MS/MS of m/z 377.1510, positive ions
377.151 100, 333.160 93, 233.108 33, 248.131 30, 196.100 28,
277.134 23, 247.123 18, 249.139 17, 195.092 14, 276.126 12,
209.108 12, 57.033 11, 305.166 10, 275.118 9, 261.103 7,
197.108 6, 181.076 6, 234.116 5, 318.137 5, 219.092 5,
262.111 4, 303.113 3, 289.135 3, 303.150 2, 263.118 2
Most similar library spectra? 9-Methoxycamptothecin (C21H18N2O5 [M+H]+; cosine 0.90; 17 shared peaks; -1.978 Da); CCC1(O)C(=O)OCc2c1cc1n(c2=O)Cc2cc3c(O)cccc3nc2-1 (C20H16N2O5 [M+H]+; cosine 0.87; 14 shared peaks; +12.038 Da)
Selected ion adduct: [M+H]+
Formula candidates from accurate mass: C10H23F2N6O5P (+0.4 ppm), C20H25FN2S2 (-1.6 ppm), C14H22ClFN6O3 (+3.0 ppm), C22H20N2O4 (+3.8 ppm); 54 CHNOPSFCl formulas within 5 ppm
Which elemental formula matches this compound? C22H20N2O4
Determine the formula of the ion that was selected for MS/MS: C22H21N2O4+
What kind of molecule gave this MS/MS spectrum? Alkaloids and derivatives > Camptothecins
Proposed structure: CCc1c2c(nc3ccccc13)-c1cc3c(c(=O)n1C2)COC(=O)C3(O)CC
Name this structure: 7-Ethylcamptothecin
MS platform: Orbitrap ID-X
Collision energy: merged NCE 20/45/60
